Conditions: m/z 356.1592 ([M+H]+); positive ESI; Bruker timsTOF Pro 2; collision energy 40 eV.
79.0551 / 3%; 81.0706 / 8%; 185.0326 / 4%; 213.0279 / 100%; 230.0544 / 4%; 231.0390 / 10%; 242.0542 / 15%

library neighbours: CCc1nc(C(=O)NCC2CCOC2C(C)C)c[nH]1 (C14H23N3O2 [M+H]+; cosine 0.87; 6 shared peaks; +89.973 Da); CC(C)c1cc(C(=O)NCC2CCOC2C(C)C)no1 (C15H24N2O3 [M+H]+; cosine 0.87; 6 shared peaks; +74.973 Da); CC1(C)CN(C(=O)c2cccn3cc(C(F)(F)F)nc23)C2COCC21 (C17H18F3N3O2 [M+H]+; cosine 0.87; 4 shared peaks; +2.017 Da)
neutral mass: 355.1508
formula: C17H20F3N3O2
precursor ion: C17H21F3N3O2+
groups: amide; pyridine; piperidine; imidazole; trifluoromethyl
smiles: CCOC1(C)CCN(C(=O)c2cccn3cc(C(F)(F)F)nc23)CC1
name: 4-ethoxy-4-methyl-1-[2-(trifluoromethyl)imidazo[1,2-a]pyridine-8-carbonyl]piperidine
